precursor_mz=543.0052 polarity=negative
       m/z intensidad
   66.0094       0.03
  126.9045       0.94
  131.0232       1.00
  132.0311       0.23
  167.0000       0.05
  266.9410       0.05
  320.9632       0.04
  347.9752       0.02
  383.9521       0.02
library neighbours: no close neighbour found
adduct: [M-H]-
formula: C18H18ClIN6O4
fragments: 167.0000 C5H2ClN5-, 132.0311 C5H2N5-, 131.0232 C5HN5-, 126.9045 I-
diagnostic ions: 126.9045 = iodide
smiles: CNC(=O)C1OC(n2cnc3c(NCc4cccc(I)c4)nc(Cl)nc32)C(O)C1O
name: 2-Cl-IB-Meca
instrument: Orbitrap ID-X
collision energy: NCE 60
